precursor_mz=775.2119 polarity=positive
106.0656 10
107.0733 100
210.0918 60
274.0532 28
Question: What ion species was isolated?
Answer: [2M+H]+
Question: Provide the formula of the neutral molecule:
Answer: C17H17N5O4S
Question: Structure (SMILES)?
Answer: Cc1ccc(NS(=O)(=O)c2ccc(C(=O)NCc3n[nH]c(=O)[nH]3)cc2)cc1
Question: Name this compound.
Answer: 4-[(4-methylphenyl)sulfamoyl]-N-[(5-oxo-4,5-dihydro-1H-1,2,4-triazol-3-yl)methyl]benzamide
Question: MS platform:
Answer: Bruker timsTOF Pro 2
Question: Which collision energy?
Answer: 60 eV
Question: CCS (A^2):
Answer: 257.0
